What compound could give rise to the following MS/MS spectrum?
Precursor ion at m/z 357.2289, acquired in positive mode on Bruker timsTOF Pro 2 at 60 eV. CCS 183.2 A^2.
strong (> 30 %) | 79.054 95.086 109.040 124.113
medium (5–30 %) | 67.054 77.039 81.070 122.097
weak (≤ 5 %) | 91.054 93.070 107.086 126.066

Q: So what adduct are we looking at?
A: [M+H]+
Q: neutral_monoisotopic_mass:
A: 356.2212
Q: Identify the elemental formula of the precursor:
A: C20H29N4O2+
Q: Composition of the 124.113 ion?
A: C8H14N+
Q: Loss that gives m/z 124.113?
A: C12H15N3O2
Q: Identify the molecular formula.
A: C20H28N4O2
Q: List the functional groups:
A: amide; pyrrolidine; pyrazole
Q: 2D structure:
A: Cn1ccc(C(=O)NC2CCCC3CN(C(=O)C4CC45CCC5)CC32)n1
